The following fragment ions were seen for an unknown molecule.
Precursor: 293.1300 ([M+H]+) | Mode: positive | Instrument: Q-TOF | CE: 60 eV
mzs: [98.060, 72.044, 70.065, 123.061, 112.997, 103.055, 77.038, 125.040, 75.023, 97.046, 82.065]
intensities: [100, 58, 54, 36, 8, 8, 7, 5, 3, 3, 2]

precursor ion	C15H18FN2O3+
fragments	125.040 C7H6FO+, 123.061 C8H8F+, 98.060 C5H8NO+, 97.046 C6H6F+, 77.038 C6H5+, 75.023 C6H3+, 72.044 C3H6NO+, 70.065 C4H8N+
diagnostic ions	77.038 = phenyl
formula	C15H17FN2O3
smiles	C1CCC(=O)NC1C(=O)N1CCOc2cccc(F)c2C1
